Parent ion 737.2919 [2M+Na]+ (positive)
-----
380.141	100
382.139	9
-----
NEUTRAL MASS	357.1511
FORMULA	C19H23N3O2S
INSTRUMENT	Bruker timsTOF Pro 2
COLLISION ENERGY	40 eV
CCS	270.8
